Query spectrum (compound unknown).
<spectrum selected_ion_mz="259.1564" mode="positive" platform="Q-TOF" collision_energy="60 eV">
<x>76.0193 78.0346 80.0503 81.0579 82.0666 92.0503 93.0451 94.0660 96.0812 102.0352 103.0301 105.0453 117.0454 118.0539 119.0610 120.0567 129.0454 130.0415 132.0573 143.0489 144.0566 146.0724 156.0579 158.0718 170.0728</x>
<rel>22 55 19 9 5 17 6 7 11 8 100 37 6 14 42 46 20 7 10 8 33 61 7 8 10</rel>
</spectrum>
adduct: [M+H]+
formula: C14H18N4O
smiles: CN1CCC2OCCN(c3ncccc3C#N)C2C1
